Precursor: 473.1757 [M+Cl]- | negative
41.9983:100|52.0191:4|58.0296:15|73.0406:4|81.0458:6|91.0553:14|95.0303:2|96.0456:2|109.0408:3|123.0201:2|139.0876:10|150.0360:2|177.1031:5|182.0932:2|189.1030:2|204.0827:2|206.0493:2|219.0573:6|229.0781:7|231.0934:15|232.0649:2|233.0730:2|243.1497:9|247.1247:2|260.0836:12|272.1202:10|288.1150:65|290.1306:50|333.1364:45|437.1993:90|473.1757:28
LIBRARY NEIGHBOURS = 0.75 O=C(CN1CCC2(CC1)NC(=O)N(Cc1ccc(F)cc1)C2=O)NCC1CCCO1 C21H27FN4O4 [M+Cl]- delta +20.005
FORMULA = C24H27FN4O3
FRAGMENTS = 437.1993 C24H26FN4O3-, 333.1364 C16H18FN4O3-, 290.1306 C15H17FN3O2-, 288.1150 C15H15FN3O2-, 231.0934 C13H12FN2O-, 91.0553 C7H7-, 58.0296 C2H4NO-, 41.9983 CNO-
DIAGNOSTIC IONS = 41.9983 = cyanate
GROUPS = amide; imide; tertiary amine; urea; benzene ring; piperidine; aryl fluoride
SMILES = C(Cc1ccccc1)NC(=O)CN1CCC2(CC1)NC(=O)N(Cc1ccc(F)cc1)C2=O
INSTRUMENT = Orbitrap ID-X, MSn scans merged into one pseudo-MS2
COLLISION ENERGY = stepped or merged NCE 15/20/40/60
